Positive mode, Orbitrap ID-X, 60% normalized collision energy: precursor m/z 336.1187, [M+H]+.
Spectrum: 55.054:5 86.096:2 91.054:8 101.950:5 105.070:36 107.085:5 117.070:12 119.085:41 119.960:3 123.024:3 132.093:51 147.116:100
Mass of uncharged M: 335.1126. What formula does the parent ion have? C16H22N3OS2+. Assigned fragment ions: 147.116 C11H15+; 132.093 C10H12+; 119.085 C9H11+; 117.070 C9H9+; 91.054 C7H7+; 55.054 C4H7+. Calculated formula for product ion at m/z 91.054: C7H7+. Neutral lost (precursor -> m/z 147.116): C5H7N3OS2. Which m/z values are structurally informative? 91.054 = benzyl/tropylium. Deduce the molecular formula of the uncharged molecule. C16H21N3OS2. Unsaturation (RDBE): 8. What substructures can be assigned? amide, thioether, benzene ring. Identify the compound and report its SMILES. CCC(=O)Nc1nnc(SCc2ccc(C(C)(C)C)cc2)s1.
